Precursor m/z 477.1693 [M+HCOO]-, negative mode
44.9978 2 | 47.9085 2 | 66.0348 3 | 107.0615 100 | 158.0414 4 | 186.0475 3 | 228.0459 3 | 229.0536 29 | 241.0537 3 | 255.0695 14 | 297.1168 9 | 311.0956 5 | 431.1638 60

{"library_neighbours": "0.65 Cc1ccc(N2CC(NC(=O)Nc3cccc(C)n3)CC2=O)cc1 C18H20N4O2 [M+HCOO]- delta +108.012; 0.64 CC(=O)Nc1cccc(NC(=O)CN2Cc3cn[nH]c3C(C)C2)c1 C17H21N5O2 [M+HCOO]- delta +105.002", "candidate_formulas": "C14H23F2N10O2P (0.0 ppm), C23H21FN6O2 (+0.2 ppm), C23H29O6P (+2.1 ppm), C14H29FN4O8S (+4.8 ppm); 93 CHNOPSFCl formulas within 5 ppm", "formula": "C23H21FN6O2", "precursor_ion": "C24H22FN6O4-", "fragments": "431.1638 C23H20FN6O2-, 297.1168 C16H14FN4O-, 255.0695 C13H8FN4O-, 229.0536 C11H6FN4O-, 107.0615 C6H7N2-", "neutral_losses": "CH2O2 (formic acid from the adduct) to 431.1638", "smiles": "c1cc(-c2noc3ncnc(N4CCCC(C(=O)Nc5cccc(C)n5)C4)c23)ccc1F", "instrument": "Orbitrap ID-X", "collision_energy": "merged NCE 15/20/60"}
